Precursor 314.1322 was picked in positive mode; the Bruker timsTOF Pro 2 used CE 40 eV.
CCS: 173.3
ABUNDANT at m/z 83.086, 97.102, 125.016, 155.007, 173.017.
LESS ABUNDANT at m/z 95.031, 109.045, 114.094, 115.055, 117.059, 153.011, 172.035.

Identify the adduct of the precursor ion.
[M+H]+
Propose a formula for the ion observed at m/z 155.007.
C8H5ClF+
Chemical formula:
C16H21ClFNO2
Number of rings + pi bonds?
6
Functional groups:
amide; alcohol; benzene ring; aryl fluoride; aryl chloride
Assigned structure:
CC1(CC(=O)NC(CO)c2cccc(Cl)c2F)CCCC1
